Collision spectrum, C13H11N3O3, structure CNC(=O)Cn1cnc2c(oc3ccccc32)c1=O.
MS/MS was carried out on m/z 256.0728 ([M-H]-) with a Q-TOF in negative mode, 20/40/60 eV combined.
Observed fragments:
| m/z | rel. int. | ion |
|---|---|---|
| 117.034 | 8 |  |
| 118.029 | 3 |  |
| 171.057 | 8 | C10H7N2O- |
| 185.035 | 20 | C10H5N2O2- |
| 199.051 | 100 | C11H7N2O2- |
CCS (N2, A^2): 155.5
